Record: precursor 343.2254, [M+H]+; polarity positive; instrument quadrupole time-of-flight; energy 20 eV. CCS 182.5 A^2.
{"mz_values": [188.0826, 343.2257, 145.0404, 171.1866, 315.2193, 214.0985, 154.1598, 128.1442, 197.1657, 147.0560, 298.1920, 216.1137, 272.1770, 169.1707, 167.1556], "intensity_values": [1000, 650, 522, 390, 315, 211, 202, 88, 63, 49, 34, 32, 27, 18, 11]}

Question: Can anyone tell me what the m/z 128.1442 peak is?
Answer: C8H18N+
Question: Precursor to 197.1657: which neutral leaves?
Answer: C7H6N4
Question: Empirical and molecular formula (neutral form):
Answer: C18H26N6O
Question: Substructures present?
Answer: amide; tertiary amine; benzene ring; piperazine
Question: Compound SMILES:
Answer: CC(C)(C)CCN1CCN(C(=O)c2ccccc2-n2cnnn2)CC1
